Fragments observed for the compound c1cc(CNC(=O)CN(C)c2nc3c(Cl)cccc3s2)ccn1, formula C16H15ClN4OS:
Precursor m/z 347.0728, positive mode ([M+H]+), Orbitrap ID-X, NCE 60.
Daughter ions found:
80.0491 30 C5H6N+
106.0647 249
107.0599 60 C6H7N2+
121.0756 78 C7H9N2+
149.0706 101 C8H9N2O+
169.9823 524 C7H5ClNS+
183.9980 60
211.0089 999 C9H8ClN2S+
